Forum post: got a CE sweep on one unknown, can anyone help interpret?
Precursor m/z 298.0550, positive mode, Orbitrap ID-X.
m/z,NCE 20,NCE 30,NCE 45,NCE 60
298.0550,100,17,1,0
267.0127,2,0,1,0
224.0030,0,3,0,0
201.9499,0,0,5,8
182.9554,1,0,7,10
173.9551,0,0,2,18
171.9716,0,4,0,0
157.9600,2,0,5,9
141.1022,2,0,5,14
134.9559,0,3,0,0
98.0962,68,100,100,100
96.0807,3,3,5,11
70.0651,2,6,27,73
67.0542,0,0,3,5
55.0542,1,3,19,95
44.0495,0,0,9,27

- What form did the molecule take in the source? [M+H]+
- Annotate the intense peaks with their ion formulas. 182.9554 C6H4BrN2+; 141.1022 C7H13N2O+; 96.0807 C6H10N+; 70.0651 C4H8N+; 55.0542 C4H7+; 44.0495 C2H6N+
- Formula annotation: C12H16BrN3O
- In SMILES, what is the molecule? C1CN(C)CCC1NC(=O)c1ncccc1Br
- Title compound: 3-Bromo-N-(1-methylpiperidin-4-yl)picolinamide
